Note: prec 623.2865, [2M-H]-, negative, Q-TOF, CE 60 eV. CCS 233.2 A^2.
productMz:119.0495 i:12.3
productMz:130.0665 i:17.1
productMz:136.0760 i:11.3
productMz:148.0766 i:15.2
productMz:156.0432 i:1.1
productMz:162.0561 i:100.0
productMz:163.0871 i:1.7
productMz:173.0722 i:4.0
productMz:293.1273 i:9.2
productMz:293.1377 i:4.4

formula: C18H20N2O3
fragments: 173.0722 C10H9N2O-; 162.0561 C9H8NO2-; 148.0766 C9H10NO-; 136.0760 C8H10NO-; 130.0665 C9H8N-; 119.0495 C8H7O-
groups: phenol; alcohol; urea; benzene ring
smiles: O=C(NCCc1cccc(O)c1)NC1c2ccccc2CC1O
